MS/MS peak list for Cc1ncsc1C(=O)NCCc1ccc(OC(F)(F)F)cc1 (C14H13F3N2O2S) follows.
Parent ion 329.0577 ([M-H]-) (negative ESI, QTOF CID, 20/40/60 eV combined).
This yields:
strong: 70.996	98.007 [C4H4NS-] | medium: 84.990 [CF3O-]	329.059 [C14H12F3N2O2S-]
Ion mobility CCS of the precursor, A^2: 174.0
